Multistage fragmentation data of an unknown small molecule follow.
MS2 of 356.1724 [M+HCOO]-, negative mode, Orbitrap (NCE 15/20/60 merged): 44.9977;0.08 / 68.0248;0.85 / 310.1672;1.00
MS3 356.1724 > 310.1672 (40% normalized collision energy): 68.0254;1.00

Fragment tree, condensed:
C18H22N5O3- -(CH2O2)-> C17H20N5O-
Formula: C17H21N5O
Smiles: CC(C)C(Cn1ccnn1)NC(=O)Cn1ccc2ccccc21
